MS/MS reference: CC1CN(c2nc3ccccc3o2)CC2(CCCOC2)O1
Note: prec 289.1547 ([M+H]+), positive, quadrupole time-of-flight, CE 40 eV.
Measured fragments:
m/z 175.0875, 100 <C10H11N2O+> | 97.0658, 15 <C6H9O+> | 147.0562, 9 <C8H7N2O+> | 205.0982, 5 <C11H13N2O2+> | 289.1556, 3 <C16H21N2O3+> | 231.1133, 2 <C13H15N2O2+> | 120.0452, 2 <C7H6NO+> | 148.0762, 2 | 79.0558, 2 <C6H7+>
CCS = 164.5
